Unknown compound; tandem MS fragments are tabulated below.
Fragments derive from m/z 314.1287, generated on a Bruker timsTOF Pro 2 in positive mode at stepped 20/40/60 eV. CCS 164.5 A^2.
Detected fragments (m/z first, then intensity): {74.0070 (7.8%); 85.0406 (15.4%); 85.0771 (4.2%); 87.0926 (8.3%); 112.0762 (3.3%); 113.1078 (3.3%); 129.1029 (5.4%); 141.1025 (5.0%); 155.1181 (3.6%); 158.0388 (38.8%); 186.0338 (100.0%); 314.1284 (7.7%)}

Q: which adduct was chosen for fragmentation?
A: [M+H]+
Q: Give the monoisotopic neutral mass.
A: 313.1209
Q: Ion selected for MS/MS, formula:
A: C12H20N5O3S+
Q: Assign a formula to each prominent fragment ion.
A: 186.0338 C6H8N3O2S+, 158.0388 C5H8N3OS+, 129.1029 C6H13N2O+, 87.0926 C4H11N2+, 74.0070 C2H4NS+
Q: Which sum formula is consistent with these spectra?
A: C12H19N5O3S
Q: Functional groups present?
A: amide, thioether, piperazine
Q: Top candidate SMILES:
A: C(=O)(C(C)Sc1n[nH]c(=O)n1C)N1CCN(C(C)=O)CC1
